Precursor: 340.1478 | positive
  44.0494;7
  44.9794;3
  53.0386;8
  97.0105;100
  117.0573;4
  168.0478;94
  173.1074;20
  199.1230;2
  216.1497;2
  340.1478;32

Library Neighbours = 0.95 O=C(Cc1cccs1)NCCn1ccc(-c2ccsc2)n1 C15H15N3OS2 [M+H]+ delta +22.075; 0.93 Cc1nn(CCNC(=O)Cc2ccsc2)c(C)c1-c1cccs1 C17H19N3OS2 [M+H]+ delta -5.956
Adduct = [M+H]+
Neutral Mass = 339.1405
Candidate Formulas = C19H21N3OS (0.0 ppm), C13H20F3N3O4 (-0.2 ppm), C17H23FNO3P (+1.7 ppm), C13H24Cl2FN5 (+3.7 ppm), C10H21N5O8 (+4.5 ppm); 25 CHNOPSFCl formulas within 5 ppm
Formula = C19H21N3OS
Fragments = 173.1074 C11H13N2+, 168.0478 C8H10NOS+, 97.0105 C5H5S+, 44.0494 C2H6N+
Rdbe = 11
Groups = amide; benzene ring; thiophene; pyrazole
Smiles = Cc1nn(CCNC(=O)Cc2cccs2)c(C)c1-c1ccccc1
Instrument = Orbitrap ID-X, MSn scans merged into one pseudo-MS2
Collision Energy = stepped or merged NCE 20/30/40/60
